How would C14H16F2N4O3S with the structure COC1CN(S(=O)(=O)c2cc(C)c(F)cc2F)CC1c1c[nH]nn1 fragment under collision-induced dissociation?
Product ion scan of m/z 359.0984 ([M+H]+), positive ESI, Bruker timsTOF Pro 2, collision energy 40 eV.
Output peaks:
79.0423|8
80.0500|59
81.0575|18
96.0445|2
107.0610|100
115.0361|4
126.0668|4
127.0363|30
135.0673|13
136.0754|8
143.0312|29
155.0417|8
175.0026|5
190.9981|33
